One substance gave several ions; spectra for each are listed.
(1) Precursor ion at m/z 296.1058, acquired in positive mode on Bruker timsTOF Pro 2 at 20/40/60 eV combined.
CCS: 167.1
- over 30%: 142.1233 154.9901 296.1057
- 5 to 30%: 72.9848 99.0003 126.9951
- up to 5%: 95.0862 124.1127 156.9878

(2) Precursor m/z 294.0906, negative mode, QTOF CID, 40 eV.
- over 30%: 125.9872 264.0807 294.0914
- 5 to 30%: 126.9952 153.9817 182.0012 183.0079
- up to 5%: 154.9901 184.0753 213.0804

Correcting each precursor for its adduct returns 295.0985 from 296.1058 as [M+H]+; 295.0979 from 294.0906 as [M-H]-.
Q: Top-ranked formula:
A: C15H18ClNO3
Q: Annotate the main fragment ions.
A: from the [M+H]+ precursor, 154.9901 C7H4ClO2+, 142.1233 C8H16NO+, 126.9951 C6H4ClO+, 99.0003 C5H4Cl+
Q: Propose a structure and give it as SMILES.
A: CC1(C)CN(C(=O)c2ccc(Cl)cc2O)C2COCC21
